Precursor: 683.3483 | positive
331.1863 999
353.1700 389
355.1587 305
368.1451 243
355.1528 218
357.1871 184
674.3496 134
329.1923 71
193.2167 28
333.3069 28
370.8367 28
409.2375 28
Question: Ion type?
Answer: [2M+Na]+
Question: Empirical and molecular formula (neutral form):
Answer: C16H22N6O2
Question: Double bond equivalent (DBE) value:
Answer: 9
Question: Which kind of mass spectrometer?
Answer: Bruker timsTOF Pro 2
Question: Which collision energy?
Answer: 20 eV
Question: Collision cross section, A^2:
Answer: 247.2
